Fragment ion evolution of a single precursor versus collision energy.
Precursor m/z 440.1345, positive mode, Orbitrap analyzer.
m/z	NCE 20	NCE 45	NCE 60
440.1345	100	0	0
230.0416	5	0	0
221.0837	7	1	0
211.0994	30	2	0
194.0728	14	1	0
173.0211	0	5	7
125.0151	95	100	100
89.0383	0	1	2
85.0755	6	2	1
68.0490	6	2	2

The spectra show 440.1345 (C21H22ClF3N3O2+) as the strongest signal at low energy, with 125.0151 (C7H6Cl+) taking its place at high energy.
Adduct	[M+H]+
Fragments	211.0994 C11H16ClN2+; 194.0728 C11H13ClN+; 125.0151 C7H6Cl+
Formula	C21H21ClF3N3O2
Smiles	O=C(CNC(=O)c1cccc(C(F)(F)F)c1)NC1CCN(Cc2ccc(Cl)cc2)C1
Name	CCR2 antagonist 4
